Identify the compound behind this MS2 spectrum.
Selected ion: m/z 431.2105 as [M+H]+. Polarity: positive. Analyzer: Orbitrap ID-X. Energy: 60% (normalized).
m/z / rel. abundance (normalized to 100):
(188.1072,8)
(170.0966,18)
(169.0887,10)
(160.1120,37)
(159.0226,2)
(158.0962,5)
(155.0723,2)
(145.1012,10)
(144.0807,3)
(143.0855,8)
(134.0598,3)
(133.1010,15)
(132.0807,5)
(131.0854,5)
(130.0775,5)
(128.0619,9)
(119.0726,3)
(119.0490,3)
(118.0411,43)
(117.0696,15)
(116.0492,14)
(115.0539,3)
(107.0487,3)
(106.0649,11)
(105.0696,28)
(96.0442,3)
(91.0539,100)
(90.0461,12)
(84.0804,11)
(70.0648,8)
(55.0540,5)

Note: [M+H]+ assumed; M = 431.2105 - 1.0073 = 430.2032 Da.
My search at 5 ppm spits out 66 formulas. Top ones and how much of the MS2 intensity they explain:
C14H26N10O6 -1.1 ppm, 99%
C22H30N4O3S -1.5 ppm, 99%
C20H24F2N8O -2.1 ppm, 100%
C30H26N2O -3.0 ppm, 100%
Coverage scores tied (C22H30N4O3S, C30H26N2O); formula set to C22H30N4O3S (-1.5 ppm, RDBE 10).
Candidate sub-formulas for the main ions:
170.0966 C12H12N+, loss of C10H19N3O3S
160.1120 C11H14N+, loss of C11H17N3O3S
116.0492 C8H6N+, loss of C14H25N3O3S
106.0649 C7H8N+, loss of C15H23N3O3S
91.0539 C7H7+, loss of C15H24N4O3S; benzyl/tropylium
90.0461 C7H6+, loss of C15H25N4O3S
84.0804 C5H10N+, loss of C17H21N3O3S; tetrahydropyridinium (piperidine type)
Our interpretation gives N-(CYCLOPROPYLMETHYL)-4-{[3,5-DIMETHYL-4-(PIPERIDINE-1-SULFONYL)-1H-PYRAZOL-1-YL]METHYL}BENZAMIDE (C22H30N4O3S): Cc1nn(Cc2ccc(C(=O)NCC3CC3)cc2)c(C)c1S(=O)(=O)N1CCCCC1
